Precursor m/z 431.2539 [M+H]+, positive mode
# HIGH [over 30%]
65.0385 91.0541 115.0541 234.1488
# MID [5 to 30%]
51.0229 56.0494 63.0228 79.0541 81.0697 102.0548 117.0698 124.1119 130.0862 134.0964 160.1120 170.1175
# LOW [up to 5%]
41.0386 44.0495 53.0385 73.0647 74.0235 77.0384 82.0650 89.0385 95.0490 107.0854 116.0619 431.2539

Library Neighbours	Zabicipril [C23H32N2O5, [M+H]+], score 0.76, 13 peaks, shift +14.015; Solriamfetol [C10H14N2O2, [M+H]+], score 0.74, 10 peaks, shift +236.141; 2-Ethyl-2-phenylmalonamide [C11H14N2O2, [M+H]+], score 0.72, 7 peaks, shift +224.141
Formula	C24H34N2O5
Rdbe	9
Class	Carboxylic acids and derivatives / Amino acids, peptides, and analogues
Groups	carboxylic acid, ester, amide, secondary amine, benzene ring, pyrrolidine
Smiles	CCOC(=O)C(CCc1ccccc1)NC(C)C(=O)N1C(C(=O)O)CC2CCCCC21
Name	trandolapril
Instrument	Orbitrap ID-X, MSn scans merged into one pseudo-MS2
Collision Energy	NCE 20/30/40/60 merged
